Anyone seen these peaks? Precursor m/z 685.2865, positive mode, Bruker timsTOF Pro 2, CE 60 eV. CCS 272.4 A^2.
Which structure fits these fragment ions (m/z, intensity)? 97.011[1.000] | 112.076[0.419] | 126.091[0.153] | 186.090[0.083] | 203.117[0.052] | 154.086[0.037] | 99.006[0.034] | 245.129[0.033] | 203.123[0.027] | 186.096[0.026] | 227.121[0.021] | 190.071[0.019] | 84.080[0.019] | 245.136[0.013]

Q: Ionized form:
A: [2M+H]+
Q: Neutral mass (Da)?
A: 342.1402
Q: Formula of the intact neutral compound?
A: C19H22N2O2S
Q: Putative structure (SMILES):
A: CC(=O)N1CCC(C(=O)N(Cc2ccsc2)c2ccccc2)CC1
